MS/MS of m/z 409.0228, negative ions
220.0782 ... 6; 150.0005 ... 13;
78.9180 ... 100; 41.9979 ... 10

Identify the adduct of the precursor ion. [M-H]-
Provide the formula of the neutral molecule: C17H19BrN2O3S
Ion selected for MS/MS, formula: C17H18BrN2O3S-
What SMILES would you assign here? CCCC1CCc2c(sc(NC(=O)c3ccc(Br)o3)c2C(N)=O)C1
Which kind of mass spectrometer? Orbitrap ID-X
CE: 60% (normalized)
